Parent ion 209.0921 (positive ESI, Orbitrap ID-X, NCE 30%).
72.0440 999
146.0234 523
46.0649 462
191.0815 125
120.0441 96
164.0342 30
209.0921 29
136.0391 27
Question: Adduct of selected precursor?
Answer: [M+H]+
Question: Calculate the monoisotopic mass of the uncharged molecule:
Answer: 208.0848
Question: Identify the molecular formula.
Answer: C10H12N2O3
Question: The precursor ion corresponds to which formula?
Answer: C10H13N2O3+
Question: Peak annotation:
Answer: 146.0234 C8H4NO2+; 72.0440 C3H6NO+; 46.0649 C2H8N+
Question: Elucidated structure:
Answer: CN(C)C(=O)Nc1cccc(C(=O)O)c1
Question: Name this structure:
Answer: 3-[(dimethylcarbamoyl)amino]benzoic acid
